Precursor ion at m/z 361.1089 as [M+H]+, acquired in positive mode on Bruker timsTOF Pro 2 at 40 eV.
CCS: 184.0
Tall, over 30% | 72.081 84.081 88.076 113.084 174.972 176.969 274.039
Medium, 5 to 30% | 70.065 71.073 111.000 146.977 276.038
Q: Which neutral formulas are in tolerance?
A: C16H22Cl2N2O3 (+2.4 ppm), C18H12F4N4 (+5.0 ppm), C11H20F3N4O2PS (+5.4 ppm), C12H20N6O3S2 (-6.1 ppm), C11H18F2N2O9 (+10.0 ppm); 117 CHNOPSFCl formulas within 10 ppm
Q: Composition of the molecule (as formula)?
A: C16H22Cl2N2O3
Q: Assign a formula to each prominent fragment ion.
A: 274.039 C12H14Cl2NO2+; 174.972 C7H5Cl2O+; 146.977 C6H5Cl2+; 113.084 C6H11NO+; 88.076 C4H10NO+; 84.081 C5H10N+; 72.081 C4H10N+; 71.073 C4H9N+
Q: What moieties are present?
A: amide; tertiary amine; benzene ring; morpholine; aryl chloride
Q: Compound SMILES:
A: CC(C)(CNC(=O)COc1cc(Cl)ccc1Cl)N1CCOCC1
